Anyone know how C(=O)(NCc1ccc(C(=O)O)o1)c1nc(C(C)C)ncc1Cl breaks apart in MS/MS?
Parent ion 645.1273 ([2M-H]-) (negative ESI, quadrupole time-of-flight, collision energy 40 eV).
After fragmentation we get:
ions:
  155.038: 227
  198.044: 124
  214.099: 54
  242.093: 525
  278.070: 999
  322.061: 281
Collision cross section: 243.0
